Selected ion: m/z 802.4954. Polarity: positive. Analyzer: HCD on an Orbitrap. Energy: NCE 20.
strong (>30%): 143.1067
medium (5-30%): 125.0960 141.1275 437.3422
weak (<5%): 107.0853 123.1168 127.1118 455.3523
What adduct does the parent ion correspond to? [M+NH4]+
Which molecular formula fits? C41H68O14
What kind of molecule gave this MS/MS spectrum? Steroids and steroid derivatives / Steroidal glycosides
Give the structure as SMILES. CC(C)(O)C1CCC(C)(C2C(O)CC3(C)C4CC(O)C5C(C)(C)C(OC6OCC(O)C(O)C6OC6OC(CO)C(O)C(O)C6O)CCC56CC46CCC23C)O1
Putative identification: Astragaloside III
Family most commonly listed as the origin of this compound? Fabaceae
